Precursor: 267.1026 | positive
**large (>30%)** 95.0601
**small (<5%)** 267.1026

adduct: [M+H]+
neutral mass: 266.0950
formula: C10H14N6OS
precursor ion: C10H15N6OS+
fragments: 95.0601 C5H7N2+
smiles: Cc1nnc(NC(=O)N(C)Cc2cnn(C)c2)s1
instrument: Orbitrap ID-X
collision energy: 15% (normalized)
